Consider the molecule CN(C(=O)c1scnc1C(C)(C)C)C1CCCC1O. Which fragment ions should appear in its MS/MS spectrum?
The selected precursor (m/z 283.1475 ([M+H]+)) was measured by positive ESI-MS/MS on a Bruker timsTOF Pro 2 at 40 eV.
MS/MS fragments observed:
BEGIN PEAKS
83.0496, 3%;
85.0655, 3%;
86.0066, 4%;
96.0814, 31%;
111.9855, 2%;
112.0221, 3%;
113.0423, 4%;
114.0919, 27%;
126.0376, 6%;
127.0455, 16%;
140.0535, 19%;
142.0691, 100%;
152.0169, 3%;
168.0484, 25%;
199.0909, 12%;
283.1483, 50%
END PEAKS
